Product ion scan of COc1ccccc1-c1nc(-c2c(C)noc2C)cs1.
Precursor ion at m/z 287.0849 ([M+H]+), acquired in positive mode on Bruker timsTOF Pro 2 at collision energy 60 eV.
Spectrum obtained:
107.0499 <999>[C7H7O+] 229.0444 <847>[C12H9N2OS+] 202.0329 <681> 201.0490 <598> 137.0061 <553> 120.0447 <484> 134.0606 <430> 110.0069 <411> 119.0373 <383> 77.0393 <344>[C6H5+] 95.9906 <306> 111.9981 <275>
CCS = 162.2
